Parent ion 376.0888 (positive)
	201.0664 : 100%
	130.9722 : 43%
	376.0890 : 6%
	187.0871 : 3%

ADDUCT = [M+H]+
FORMULA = C18H18ClN3O2S
SMILES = C(=O)(c1ccc2[nH]c(=O)n(C3CC3)c2c1)N(CC)Cc1ccc(Cl)s1
INSTRUMENT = Bruker timsTOF Pro 2
COLLISION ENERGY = 20 eV
CCS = 189.9
